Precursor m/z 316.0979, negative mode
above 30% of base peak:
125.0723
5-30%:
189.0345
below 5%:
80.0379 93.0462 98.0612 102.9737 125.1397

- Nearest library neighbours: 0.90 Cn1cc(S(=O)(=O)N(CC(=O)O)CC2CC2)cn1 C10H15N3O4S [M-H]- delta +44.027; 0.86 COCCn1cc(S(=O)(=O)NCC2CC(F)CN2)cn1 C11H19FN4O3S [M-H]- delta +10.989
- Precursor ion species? [M-H]-
- Formula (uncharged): C12H19N3O5S
- Propose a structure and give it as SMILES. COCCn1cc(S(=O)(=O)N2CCCCC2C(=O)O)cn1
- MS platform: Bruker timsTOF Pro 2
- Collision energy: 40 eV
- CCS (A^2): 167.4
